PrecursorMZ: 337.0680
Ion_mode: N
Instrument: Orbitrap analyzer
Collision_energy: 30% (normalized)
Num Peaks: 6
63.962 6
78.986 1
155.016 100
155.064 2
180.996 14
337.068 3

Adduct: [M-H]-
Neutral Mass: 338.0759
Formula: C15H18N2O3S2
Precursor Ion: C15H17N2O3S2-
Fragments: 180.996 C8H5O3S-; 155.016 C7H7O2S-; 63.962 O2S-
Smiles: c1sc(NC(=O)CS(=O)(=O)c2ccccc2)nc1C(C)(C)C
